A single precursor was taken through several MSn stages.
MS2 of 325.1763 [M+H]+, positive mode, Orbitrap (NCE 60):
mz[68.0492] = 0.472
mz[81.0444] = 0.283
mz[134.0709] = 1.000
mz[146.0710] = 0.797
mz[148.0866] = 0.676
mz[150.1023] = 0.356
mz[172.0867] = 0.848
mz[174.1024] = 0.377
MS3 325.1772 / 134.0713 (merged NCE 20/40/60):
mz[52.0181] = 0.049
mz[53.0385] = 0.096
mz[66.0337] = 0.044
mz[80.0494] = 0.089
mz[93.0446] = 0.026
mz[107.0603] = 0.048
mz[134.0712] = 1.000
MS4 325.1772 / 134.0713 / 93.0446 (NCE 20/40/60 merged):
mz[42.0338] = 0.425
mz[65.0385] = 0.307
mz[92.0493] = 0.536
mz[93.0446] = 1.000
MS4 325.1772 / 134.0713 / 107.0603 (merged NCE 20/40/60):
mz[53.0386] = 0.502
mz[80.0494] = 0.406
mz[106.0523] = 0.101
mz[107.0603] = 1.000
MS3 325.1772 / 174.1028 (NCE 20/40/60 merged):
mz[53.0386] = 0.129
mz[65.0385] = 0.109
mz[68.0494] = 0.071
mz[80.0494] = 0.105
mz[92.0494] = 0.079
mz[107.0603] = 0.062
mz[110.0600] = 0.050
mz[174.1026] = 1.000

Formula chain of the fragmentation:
C17H21N6O+, minus C10H13N3O gives C7H8N3+, minus C2H3N gives C5H5N2+
C17H21N6O+, minus C10H13N3O gives C7H8N3+, minus CHN gives C6H7N2+
C17H21N6O+, minus C7H9N3O gives C10H12N3+
FORMULA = C17H20N6O
SMILES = Cc1cc(NCC2CCC(c3nc(C4CC4)n[nH]3)O2)c(C#N)cn1
NAME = 4-({[(2R,5S)-5-(3-cyclopropyl-1H-1,2,4-triazol-5-yl)oxolan-2-yl]methyl}amino)-6-methylpyridine-3-carbonitrile
